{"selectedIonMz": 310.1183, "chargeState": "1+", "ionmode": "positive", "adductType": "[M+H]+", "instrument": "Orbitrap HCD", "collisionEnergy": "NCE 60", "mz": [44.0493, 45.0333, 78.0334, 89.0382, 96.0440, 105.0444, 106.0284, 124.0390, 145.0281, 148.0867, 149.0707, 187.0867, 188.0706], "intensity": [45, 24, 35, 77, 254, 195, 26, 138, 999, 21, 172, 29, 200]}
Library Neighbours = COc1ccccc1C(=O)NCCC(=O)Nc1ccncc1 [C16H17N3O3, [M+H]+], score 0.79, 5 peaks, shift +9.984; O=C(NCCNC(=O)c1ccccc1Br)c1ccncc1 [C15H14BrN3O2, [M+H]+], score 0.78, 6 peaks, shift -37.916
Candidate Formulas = C17H15N3O3 (-1.0 ppm), C8H17FN7O3P (-1.4 ppm), C12H16ClN7O (+1.7 ppm), C11H20ClF4NO2 (-2.7 ppm), C10H21ClN5O2P (-3.6 ppm); 21 CHNOPSFCl formulas within 5 ppm
Formula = C17H15N3O3
Smiles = O=C(NCCNC(=O)c1cc2ccccc2o1)c1ccccn1
